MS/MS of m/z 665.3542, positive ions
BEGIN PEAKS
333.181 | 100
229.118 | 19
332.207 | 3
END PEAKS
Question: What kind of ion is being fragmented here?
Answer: [2M+H]+
Question: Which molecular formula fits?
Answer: C18H24N2O4
Question: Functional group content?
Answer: amide; lactam; alcohol; benzene ring; pyrrolidine
Question: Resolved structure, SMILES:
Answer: CC(c1ccccc1)N1CC(C(=O)N2CC(O)CC2CO)CC1=O
Question: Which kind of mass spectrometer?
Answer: Bruker timsTOF Pro 2
Question: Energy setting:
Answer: 20 eV
Question: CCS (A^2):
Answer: 255.6
